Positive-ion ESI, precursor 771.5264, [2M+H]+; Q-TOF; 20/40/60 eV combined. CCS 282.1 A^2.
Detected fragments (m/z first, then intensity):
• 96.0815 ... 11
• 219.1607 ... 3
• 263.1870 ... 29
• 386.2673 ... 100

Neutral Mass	385.2590
Precursor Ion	C40H63N14O2+
Fragments	386.2673 C20H32N7O+, 263.1870 C14H23N4O+, 96.0815 C6H10N+
Formula	C20H31N7O
Rdbe	9
Groups	tertiary amine; aniline nitrogen; piperidine
Smiles	CC(C)N(C)c1cnn(C2CCCN(Cc3nnc(C4CC4)n3C)C2)c(=O)c1
